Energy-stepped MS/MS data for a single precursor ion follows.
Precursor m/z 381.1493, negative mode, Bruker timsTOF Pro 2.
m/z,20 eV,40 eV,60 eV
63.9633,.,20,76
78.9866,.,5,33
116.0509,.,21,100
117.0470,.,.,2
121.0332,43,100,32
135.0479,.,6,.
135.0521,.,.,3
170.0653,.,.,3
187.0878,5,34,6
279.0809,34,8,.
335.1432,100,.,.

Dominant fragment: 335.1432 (C17H23N2O3S-) at low energy, 116.0509 (C8H6N-) at high energy.
Q: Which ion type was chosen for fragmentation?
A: [M+HCOO]-
Q: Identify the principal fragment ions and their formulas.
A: 335.1432 C17H23N2O3S-; 279.0809 C13H15N2O3S-; 187.0878 C11H11N2O-; 121.0332 C4H9O2S-; 116.0509 C8H6N-; 78.9866 CH3O2S-; 63.9633 O2S-
Q: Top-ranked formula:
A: C17H24N2O3S
Q: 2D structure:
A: CC(C)(C)S(=O)(=O)CCNC(=O)CCn1ccc2ccccc21
Q: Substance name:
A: 3-(1H-indol-1-yl)-N-[2-(2-methylpropane-2-sulfonyl)ethyl]propanamide
